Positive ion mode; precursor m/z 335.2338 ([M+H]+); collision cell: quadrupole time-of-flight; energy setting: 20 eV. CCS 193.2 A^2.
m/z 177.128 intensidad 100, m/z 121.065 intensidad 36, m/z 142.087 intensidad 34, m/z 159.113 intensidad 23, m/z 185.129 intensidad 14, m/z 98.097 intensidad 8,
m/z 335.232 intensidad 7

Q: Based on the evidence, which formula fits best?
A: C19H30N2O3
Q: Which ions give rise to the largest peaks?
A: 185.129 C9H17N2O2+; 177.128 C12H17O+; 159.113 C7H15N2O2+; 142.087 C7H12NO2+; 121.065 C8H9O+; 98.097 C6H12N+
Q: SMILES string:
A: CC(C)COc1ccc(C(C)NC(=O)N2CCC(C(C)O)C2)cc1
